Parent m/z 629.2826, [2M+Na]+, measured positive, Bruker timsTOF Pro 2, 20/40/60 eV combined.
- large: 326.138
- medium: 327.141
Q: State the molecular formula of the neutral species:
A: C17H21NO4
